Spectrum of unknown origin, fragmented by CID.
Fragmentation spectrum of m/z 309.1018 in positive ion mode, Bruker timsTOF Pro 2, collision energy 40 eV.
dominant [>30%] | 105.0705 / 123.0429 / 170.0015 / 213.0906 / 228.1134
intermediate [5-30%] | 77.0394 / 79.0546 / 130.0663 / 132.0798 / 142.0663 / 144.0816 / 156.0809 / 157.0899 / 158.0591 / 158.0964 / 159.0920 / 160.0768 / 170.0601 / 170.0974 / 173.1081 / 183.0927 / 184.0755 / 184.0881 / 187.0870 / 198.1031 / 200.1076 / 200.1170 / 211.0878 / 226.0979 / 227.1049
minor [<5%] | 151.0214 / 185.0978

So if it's [M+H]+, the molecule itself is 309.1018 - 1.0073 = 308.0945 Da.
10 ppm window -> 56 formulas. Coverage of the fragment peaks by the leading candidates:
C13H16N4O3S +0.7 ppm, 99%
C11H18FN2O5P +2.6 ppm, 98%
C10H17FN4O4S -3.0 ppm, 98%
C10H14F2N4O5 +4.2 ppm, 98%
C9H15F2N6O2P -5.5 ppm, 100%
Fragments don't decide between C13H16N4O3S and C9H15F2N6O2P here. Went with C13H16N4O3S (+0.7 ppm, RDBE 8).
Working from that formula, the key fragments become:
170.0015 C5H4N3O2S+, loss of C8H13NO
151.0214 C8H7OS+, loss of C5H10N4O2
105.0705 C8H9+, loss of C5H8N4O3S
77.0394 C6H5+, loss of C7H12N4O3S; phenyl
Assign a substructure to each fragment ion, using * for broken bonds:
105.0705 *c1cc(C)ccc1C
Verdict: Cc1ccc(C)c(S(=O)(=O)Nc2n[nH]c(C)c2C(N)=O)c1 (formula C13H16N4O3S).
